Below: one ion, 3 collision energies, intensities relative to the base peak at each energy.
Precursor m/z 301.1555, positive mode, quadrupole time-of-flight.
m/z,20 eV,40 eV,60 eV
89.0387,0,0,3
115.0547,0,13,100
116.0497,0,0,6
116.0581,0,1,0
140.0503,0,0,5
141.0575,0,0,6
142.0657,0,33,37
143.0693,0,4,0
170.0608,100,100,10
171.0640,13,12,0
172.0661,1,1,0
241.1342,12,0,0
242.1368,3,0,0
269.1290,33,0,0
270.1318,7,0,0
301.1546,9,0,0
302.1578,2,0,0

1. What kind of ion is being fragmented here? [M+H]+
2. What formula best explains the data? C17H20N2O3
3. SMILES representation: COC(=O)C(C)(C)N(C)C(=O)c1cccc2ccc(C)nc12
